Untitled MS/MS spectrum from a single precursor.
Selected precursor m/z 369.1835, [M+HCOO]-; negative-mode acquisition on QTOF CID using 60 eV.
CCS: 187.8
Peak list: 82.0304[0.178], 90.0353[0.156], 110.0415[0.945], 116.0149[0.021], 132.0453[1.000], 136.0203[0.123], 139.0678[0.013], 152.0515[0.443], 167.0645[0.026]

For [M+HCOO]- the neutral molecule weighs 369.1835 - 44.9982 = 324.1853.
26 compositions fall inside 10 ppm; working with C17H25FN2O3 (+1.2 ppm; RDBE 6).
Can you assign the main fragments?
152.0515 C8H7FNO-, loss of C10H19NO4
136.0203 C7H3FNO-, loss of C11H23NO4
132.0453 C8H6NO-, loss of C10H20FNO4
110.0415 C6H5FN-, loss of C12H21NO5
90.0353 C6H4N-, loss of C12H22FNO5
Interpreted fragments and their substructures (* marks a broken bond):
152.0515 *c1cc(NC(C)=O)ccc1F
132.0453 *c1ccc(NC(C)=O)cc1*
110.0415 *Nc1ccc(F)c(*)c1
Candidate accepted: CC(=O)Nc1ccc(F)c(C(=O)NCC(C)(O)CCC(C)C)c1, C17H25FN2O3.
